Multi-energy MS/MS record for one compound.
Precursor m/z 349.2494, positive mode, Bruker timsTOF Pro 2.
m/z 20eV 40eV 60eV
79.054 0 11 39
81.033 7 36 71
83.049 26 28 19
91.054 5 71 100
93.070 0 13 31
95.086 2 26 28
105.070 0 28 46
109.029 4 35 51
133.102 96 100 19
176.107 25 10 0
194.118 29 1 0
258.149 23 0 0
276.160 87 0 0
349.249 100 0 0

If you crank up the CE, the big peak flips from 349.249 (C20H33N2O3+) to 91.054 (C7H7+).
{"adduct": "[M+H]+", "fragments": "276.160 C16H22NO3+, 258.149 C16H20NO2+, 194.118 C11H16NO2+, 176.107 C11H14NO+, 133.102 C10H13+, 109.029 C6H5O2+, 105.070 C8H9+, 95.086 C7H11+", "formula": "C20H32N2O3", "smiles": "CCN(CC)Cc1ccc(C(=O)NCC2CCC3(CCCCC3)O2)o1"}
